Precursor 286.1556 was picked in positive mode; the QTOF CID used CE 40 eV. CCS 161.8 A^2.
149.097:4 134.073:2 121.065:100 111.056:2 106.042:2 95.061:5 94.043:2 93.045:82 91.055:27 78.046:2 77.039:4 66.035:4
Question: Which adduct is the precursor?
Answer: [M+H]+
Question: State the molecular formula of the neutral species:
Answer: C16H19N3O2
Question: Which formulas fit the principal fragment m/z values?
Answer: 121.065 C8H9O+; 95.061 C5H7N2+; 93.045 C5H5N2+; 91.055 C7H7+; 77.039 C6H5+
Question: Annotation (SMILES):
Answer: COc1cccc(CCCNC(=O)c2cnc(C)cn2)c1
